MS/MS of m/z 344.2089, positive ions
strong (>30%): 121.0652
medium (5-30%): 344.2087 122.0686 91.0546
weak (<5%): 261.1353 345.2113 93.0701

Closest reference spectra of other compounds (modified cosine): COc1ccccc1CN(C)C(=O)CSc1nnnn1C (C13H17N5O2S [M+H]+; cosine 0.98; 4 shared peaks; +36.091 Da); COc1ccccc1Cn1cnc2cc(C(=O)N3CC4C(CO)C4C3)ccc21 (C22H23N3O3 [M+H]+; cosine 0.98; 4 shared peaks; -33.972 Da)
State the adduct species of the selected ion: [M+H]+
Which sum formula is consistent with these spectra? C18H25N5O2
Best-matching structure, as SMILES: COc1ccccc1CN(C)C(=O)c1nnn(C2CCNCC2)c1C
Instrument: Bruker timsTOF Pro 2
Which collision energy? 20 eV
Collision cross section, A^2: 182.4
